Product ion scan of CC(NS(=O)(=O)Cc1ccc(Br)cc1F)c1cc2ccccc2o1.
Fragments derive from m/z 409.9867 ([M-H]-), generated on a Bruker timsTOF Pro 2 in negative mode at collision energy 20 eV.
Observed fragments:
over 30%	342.0146; 409.9880
5 to 30%	186.9575; 207.9765; 244.9136; 326.0205
up to 5%	250.9170
